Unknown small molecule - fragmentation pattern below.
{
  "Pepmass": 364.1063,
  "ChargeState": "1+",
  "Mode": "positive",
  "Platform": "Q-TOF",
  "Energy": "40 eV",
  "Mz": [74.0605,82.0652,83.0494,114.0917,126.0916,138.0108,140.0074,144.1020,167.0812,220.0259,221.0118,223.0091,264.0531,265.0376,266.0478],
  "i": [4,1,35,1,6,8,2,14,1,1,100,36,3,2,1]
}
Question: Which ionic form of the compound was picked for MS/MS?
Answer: [M+H]+
Question: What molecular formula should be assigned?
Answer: C17H18ClN3O4
Question: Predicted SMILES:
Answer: n1c(C(=O)N2CCOC3(CCOC3)C2)c(O)cn1-c1ccc(Cl)cc1
